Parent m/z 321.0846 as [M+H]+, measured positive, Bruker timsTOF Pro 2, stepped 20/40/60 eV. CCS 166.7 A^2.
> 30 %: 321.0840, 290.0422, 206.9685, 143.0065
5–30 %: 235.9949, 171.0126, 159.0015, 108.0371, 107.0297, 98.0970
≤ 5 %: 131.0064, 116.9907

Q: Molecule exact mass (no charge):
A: 320.0762
Q: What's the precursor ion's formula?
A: C13H19ClFN2O2S+
Q: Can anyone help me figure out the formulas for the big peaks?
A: 290.0422 C12H14ClFNO2S+; 206.9685 C7H5ClFO2S+; 143.0065 C7H5ClF+
Q: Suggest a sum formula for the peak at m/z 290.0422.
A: C12H14ClFNO2S+
Q: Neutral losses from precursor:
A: CH5N (methylamine) to 290.0422
Q: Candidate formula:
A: C13H18ClFN2O2S
Q: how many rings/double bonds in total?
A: 5
Q: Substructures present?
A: secondary amine; sulfonamide; benzene ring; pyrrolidine; aryl fluoride; aryl chloride
Q: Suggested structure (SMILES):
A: CNCC1CCCN1S(=O)(=O)c1cc(C)c(F)cc1Cl
